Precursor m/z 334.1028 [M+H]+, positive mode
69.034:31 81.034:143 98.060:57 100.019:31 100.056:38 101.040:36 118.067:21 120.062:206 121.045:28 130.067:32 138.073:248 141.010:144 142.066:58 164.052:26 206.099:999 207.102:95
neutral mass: 333.0943
formula: C15H18ClF2NO3
precursor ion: C15H19ClF2NO3+
fragments: 206.099 C9H14F2NO2+, 142.066 C7H9FNO+, 141.010 C7H6ClO+, 138.073 C5H10F2NO+, 120.062 C5H8F2N+, 101.040 C5H6FO+, 98.060 C5H8NO+, 81.034 C5H5O+
rdbe: 6
smiles: O=C(CCCOc1ccc(Cl)cc1)N1CC(F)(F)CC1CO
instrument: Bruker timsTOF Pro 2
collision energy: 40 eV
ccs: 176.1
